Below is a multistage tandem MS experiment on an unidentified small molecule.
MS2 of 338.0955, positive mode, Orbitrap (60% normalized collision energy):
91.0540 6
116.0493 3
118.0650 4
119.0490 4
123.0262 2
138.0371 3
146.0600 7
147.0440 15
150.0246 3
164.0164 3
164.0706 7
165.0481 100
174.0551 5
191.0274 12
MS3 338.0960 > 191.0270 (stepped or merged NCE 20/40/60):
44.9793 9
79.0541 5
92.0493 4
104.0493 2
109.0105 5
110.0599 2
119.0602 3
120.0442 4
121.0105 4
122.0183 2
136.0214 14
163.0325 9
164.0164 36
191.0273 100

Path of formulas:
C18H16N3O2S+ -(C9H9NO)-> C9H7N2OS+
Question: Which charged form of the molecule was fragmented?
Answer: [M+H]+
Question: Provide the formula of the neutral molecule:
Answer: C18H15N3O2S
Question: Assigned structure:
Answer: Cc1ccc2nc(NC(=O)Cc3noc4ccc(C)cc34)sc2c1
